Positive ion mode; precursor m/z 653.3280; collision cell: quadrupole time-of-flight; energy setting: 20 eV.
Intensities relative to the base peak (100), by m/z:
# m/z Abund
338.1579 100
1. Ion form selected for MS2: [2M+Na]+
2. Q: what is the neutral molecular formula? C16H21N5O2
3. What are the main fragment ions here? 338.1579 C16H21N5NaO2+
